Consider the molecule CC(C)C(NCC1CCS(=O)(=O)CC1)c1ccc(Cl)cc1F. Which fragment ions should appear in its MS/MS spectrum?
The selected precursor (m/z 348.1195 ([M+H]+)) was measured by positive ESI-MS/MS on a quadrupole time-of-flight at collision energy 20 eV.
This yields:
'185.054','999'; '164.075','813'; '143.007','519'; '147.048','175'; '348.120','115'; '157.022','38'
